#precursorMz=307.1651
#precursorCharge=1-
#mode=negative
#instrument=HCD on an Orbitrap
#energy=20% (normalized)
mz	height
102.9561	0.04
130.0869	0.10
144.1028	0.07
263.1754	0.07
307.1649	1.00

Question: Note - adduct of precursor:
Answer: [M-H]-
Question: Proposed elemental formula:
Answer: C16H24N2O4
Question: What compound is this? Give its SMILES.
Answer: CC(C)CC(NC(=O)C(O)C(N)Cc1ccccc1)C(=O)O
Question: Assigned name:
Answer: Bestatin
Question: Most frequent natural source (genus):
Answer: Streptomyces
